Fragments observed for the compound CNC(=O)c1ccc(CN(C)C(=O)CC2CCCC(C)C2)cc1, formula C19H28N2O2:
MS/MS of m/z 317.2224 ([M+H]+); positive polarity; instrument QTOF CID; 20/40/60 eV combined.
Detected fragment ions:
DOMINANT (above 30% of base peak): m/z 120.081 148.076 317.223
INTERMEDIATE (5-30%): m/z 90.047 91.054
MINOR (below 5%): m/z 77.039 107.049 118.042 119.073 286.180
Ion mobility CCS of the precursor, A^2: 186.2
